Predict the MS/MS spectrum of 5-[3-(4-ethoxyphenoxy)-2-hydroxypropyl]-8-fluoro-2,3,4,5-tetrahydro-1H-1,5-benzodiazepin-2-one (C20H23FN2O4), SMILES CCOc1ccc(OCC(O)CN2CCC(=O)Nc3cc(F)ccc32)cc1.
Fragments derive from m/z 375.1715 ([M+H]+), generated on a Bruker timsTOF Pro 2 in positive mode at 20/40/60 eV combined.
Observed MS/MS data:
Peak m/z = 137.053, 149.056, 151.068, 153.083, 177.086, 178.091, 193.081, 195.094, 219.094, 237.105, 333.162, 375.173
Relative = 33, 10, 72, 45, 50, 49, 32, 20, 9, 14, 68, 100
label = C7H6FN2+, -, C8H8FN2+, C8H10FN2+, -, C10H11FN2+, -, C10H12FN2O+, C12H12FN2O+, C12H14FN2O2+, C18H22FN2O3+, C20H24FN2O4+
CCS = 189.8
